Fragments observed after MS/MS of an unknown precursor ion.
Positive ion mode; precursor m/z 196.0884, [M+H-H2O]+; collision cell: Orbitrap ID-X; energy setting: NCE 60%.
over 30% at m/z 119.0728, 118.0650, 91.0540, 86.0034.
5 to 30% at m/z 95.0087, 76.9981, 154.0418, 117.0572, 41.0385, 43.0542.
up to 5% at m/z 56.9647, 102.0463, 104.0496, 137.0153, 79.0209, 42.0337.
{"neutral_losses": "C3H6 (propene) to 154.0418", "formula": "C11H16ClNO", "name": "Clorprenaline", "smiles": "CC(C)NCC(O)c1ccccc1Cl"}
